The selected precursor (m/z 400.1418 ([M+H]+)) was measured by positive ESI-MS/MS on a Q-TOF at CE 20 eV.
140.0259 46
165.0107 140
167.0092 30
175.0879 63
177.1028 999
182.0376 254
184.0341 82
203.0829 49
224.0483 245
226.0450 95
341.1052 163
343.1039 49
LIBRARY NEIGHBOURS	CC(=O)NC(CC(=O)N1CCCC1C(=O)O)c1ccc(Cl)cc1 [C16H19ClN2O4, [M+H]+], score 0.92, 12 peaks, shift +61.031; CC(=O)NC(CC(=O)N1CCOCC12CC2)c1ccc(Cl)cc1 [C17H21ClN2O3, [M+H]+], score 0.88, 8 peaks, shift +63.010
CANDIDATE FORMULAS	C21H22ClN3O3 (-1.1 ppm), C22H17N5O3 (+3.5 ppm), C9H25ClF2N7O4P (-4.3 ppm), C15H22N5O6P (+9.4 ppm); 130 CHNOPSFCl formulas within 10 ppm
FORMULA	C21H22ClN3O3
SMILES	c1(Cl)ccc(C(CC(=O)Nc2ccc3c(c2)CCN3C(C)=O)NC(C)=O)cc1
